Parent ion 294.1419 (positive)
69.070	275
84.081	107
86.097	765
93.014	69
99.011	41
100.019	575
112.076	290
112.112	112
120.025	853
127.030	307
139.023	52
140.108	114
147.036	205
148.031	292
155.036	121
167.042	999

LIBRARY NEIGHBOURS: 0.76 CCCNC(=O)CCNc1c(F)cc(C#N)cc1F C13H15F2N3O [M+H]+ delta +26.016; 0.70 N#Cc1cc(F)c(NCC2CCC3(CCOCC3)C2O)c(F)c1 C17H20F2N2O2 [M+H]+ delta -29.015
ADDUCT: [M+H]+
FORMULA: C15H17F2N3O
PRECURSOR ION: C15H18F2N3O+
DIAGNOSTIC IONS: 84.081 = tetrahydropyridinium (piperidine type)
RDBE: 8
SMILES: N#Cc1cc(F)c(NCCC(=O)N2CCCCC2)c(F)c1
INSTRUMENT: Bruker timsTOF Pro 2
COLLISION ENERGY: 60 eV
CCS: 169.6
